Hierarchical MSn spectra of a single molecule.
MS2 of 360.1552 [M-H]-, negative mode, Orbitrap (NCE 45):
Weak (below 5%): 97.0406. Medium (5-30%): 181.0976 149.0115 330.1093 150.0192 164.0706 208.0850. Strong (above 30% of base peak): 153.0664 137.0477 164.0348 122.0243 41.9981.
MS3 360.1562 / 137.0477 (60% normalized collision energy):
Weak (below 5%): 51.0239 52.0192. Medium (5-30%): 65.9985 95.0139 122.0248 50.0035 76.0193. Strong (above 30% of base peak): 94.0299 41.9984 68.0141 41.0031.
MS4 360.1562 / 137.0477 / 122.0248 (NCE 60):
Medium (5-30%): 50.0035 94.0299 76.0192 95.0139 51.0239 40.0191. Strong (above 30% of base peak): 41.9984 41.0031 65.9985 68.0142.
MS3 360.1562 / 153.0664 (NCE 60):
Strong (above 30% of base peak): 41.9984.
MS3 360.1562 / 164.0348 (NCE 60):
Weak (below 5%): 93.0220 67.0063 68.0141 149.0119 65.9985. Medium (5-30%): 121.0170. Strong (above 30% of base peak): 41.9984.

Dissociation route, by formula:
C18H22N3O5-, minus C11H15N2O3 gives C7H7NO2-, minus CH3 gives C6H4NO2-
C18H22N3O5-, minus C11H13NO3 gives C7H9N2O2-
C18H22N3O5-, minus C10H16N2O2 gives C8H6NO3-
From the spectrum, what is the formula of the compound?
C18H23N3O5
Structure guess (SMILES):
COc1ccc(NC(=O)C(C)N2C(=O)NC3(CCCC3)C2=O)cc1OC
